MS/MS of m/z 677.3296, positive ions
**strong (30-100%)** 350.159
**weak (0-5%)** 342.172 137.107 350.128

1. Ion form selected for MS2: [2M+Na]+
2. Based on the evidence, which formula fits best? C17H21N5O2
3. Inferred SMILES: Cc1cc(C(=O)NCCCn2nc(C)cc2C)c2c(C)noc2n1
4. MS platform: Bruker timsTOF Pro 2
5. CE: 20/40/60 eV combined
6. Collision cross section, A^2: 246.5
